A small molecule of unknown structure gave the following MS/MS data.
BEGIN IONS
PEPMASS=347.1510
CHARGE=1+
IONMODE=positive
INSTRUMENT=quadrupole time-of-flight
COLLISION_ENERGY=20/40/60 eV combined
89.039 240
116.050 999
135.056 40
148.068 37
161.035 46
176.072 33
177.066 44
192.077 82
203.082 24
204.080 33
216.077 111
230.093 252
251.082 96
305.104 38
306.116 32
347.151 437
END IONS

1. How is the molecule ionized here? [M+H]+
2. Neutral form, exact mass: 346.1430
3. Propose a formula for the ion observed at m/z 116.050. C8H6N+
4. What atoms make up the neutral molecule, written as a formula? C20H18N4O2
5. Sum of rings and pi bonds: 14
6. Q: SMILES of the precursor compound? C=CCN(Cc1ccc(C#N)cc1)C(=O)c1cc(C)nc2onc(C)c12
7. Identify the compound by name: N-[(4-cyanophenyl)methyl]-3,6-dimethyl-N-(prop-2-en-1-yl)-[1,2]oxazolo[5,4-b]pyridine-4-carboxamide
